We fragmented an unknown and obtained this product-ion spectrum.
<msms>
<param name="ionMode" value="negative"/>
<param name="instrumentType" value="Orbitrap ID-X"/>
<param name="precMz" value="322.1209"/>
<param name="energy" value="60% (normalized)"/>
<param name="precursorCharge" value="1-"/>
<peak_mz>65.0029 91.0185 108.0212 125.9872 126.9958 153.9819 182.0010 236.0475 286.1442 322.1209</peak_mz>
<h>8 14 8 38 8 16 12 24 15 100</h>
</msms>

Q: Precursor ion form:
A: [M-H]-
Q: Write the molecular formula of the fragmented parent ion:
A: C17H21ClNO3-
Q: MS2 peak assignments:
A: 236.0475 C12H11ClNO2-; 153.9819 C7H3ClO2-; 125.9872 C6H3ClO-
Q: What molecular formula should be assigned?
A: C17H22ClNO3
Q: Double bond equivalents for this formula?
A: 7
Q: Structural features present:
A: amide; phenol; benzene ring; piperidine; aryl chloride
Q: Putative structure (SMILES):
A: O=C(c1ccc(O)c(Cl)c1)N1CCC(C2CCOCC2)CC1
